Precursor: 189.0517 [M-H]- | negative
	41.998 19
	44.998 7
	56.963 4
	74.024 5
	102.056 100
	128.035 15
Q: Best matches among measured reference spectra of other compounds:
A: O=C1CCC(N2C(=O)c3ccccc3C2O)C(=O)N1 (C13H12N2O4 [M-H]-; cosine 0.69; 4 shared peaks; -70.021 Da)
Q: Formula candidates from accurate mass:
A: C6H10N2O5 (0.0 ppm), C12H8F2 (-2.3 ppm), C9H15ClS (+3.6 ppm), C7H14N2S2 (-4.5 ppm)
Q: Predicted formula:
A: C6H10N2O5
Q: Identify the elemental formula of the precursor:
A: C6H9N2O5-
Q: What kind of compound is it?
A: Amino acids, peptides, and analogues
Q: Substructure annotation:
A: carboxylic acid; urea
Q: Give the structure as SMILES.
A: NC(=O)NC(CCC(=O)O)C(=O)O
Q: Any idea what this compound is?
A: Carglumic acid
Q: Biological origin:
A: Homo sapiens, Caenorhabditis elegans
Q: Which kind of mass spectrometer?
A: Orbitrap ID-X
Q: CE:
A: NCE 60%
